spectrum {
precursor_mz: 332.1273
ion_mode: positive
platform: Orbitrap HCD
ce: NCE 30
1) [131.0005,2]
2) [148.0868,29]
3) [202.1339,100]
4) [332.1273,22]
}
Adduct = [M+H]+
Formula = C16H18ClN5O
Fragments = 202.1339 C12H16N3+, 148.0868 C8H10N3+
Groups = piperidine, pyrimidine, aryl chloride
Smiles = Clc1cnc(OC2CCN(c3ccnc(C4CC4)n3)CC2)nc1
